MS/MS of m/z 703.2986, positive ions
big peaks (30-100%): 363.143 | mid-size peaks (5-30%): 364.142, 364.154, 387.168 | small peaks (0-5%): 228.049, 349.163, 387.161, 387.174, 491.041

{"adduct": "[2M+Na]+", "neutral_mass": "340.1535", "formula": "C18H20N4O3", "precursor_ion": "C36H40N8NaO6+", "fragments": "363.143 C18H20N4NaO3+", "groups": "amide, benzene ring, indole, morpholine", "smiles": "C(=O)(c1cc2ccc(C)cc2[nH]1)N1CC(C)OC(c2nc(C)no2)C1", "instrument": "Bruker timsTOF Pro 2", "collision_energy": "stepped 20/40/60 eV"}
